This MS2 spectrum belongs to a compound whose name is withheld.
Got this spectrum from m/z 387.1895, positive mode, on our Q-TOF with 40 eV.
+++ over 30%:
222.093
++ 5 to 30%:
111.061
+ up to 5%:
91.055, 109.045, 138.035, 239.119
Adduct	[M+H]+
Neutral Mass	386.1817
Precursor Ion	C19H26F3N2O3+
Diagnostic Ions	109.045 = fluorobenzyl
Formula	C19H25F3N2O3
Groups	amide, alcohol, benzene ring, aryl fluoride
Smiles	CC(C)(C)C(=O)Nc1ccc(F)c(C(=O)NCC2(O)CCC(F)(F)CC2)c1
